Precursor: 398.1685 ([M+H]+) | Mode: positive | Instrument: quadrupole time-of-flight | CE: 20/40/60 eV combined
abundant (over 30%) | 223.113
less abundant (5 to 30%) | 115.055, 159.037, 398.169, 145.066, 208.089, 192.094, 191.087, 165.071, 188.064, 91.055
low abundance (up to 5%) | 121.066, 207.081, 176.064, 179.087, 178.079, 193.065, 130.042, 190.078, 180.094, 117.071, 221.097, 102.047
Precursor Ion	C22H22F2N3O2+
Formula	C22H21F2N3O2
Name	2-[1-(2,2-difluoroethyl)-1H-pyrazole-3-carbonyl]-7-methoxy-3-phenyl-1,2,3,4-tetrahydroisoquinoline
Smiles	COc1ccc2c(c1)CN(C(=O)c1ccn(CC(F)F)n1)C(c1ccccc1)C2
